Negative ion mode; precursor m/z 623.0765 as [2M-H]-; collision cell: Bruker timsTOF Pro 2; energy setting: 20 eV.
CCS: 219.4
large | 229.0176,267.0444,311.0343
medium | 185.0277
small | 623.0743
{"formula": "C12H12N2O6S", "name": "2-{2-methoxy-5-[(1,2-oxazol-4-yl)sulfamoyl]phenyl}acetic acid", "smiles": "COc1ccc(S(=O)(=O)Nc2cnoc2)cc1CC(=O)O"}
